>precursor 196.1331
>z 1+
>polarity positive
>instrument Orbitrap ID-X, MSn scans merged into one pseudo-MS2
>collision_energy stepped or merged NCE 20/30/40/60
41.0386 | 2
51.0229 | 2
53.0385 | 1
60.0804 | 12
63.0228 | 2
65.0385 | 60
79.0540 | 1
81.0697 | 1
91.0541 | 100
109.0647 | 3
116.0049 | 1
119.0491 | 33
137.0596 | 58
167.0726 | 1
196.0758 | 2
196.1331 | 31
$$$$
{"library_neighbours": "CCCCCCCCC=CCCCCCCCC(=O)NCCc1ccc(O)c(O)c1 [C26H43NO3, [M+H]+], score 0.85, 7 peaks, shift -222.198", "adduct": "[M]+", "formula": "C11H18NO2+", "fragments": "137.0596 C8H9O2+, 119.0491 C8H7O+, 91.0541 C7H7+, 65.0385 C5H5+, 60.0804 C3H10N+", "neutral_losses": "C3H9N (trimethylamine) to 137.0596", "class": "Benzenoids / Phenols", "smiles": "C[N+](C)(C)CCc1ccc(O)c(O)c1", "name": "Coryneine"}
